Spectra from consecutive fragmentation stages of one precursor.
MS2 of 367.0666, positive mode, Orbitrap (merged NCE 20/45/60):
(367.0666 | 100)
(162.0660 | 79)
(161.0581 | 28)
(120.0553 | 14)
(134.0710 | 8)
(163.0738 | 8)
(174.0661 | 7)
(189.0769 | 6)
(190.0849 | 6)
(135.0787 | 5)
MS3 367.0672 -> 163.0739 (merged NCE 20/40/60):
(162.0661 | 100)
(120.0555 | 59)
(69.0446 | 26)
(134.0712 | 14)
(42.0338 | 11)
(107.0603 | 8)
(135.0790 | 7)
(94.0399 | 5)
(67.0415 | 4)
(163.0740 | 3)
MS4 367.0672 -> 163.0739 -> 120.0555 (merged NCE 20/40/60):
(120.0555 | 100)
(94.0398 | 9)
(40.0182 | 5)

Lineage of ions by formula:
C15H13F2N4O3S+ -(C7H4F2NO2S)-> C8H9N3O+ -(C2H3O)-> C6H6N3+
Question: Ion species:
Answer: [M+H]+
Question: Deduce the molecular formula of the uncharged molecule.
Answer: C15H12F2N4O3S
Question: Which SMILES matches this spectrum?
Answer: O=c1c2c(nc3cc[nH]n13)CCN(S(=O)(=O)c1cc(F)cc(F)c1)C2
